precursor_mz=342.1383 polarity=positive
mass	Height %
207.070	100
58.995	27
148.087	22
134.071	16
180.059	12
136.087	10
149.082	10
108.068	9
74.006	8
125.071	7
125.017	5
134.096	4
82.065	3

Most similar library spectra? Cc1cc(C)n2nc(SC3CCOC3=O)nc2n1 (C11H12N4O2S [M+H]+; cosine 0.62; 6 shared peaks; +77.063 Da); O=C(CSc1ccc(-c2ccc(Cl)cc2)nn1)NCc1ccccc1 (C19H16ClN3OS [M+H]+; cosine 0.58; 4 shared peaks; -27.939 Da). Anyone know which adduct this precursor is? [M+H]+. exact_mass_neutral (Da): 341.1310. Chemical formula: C17H19N5OS. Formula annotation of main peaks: 207.070 C9H11N4S+, 149.082 C7H9N4+, 58.995 C2H3S+. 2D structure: CC(Sc1nc2nc(C)cc(C)n2n1)C(=O)Nc1ccc(C)cc1. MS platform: Orbitrap ID-X. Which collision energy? NCE 60%.
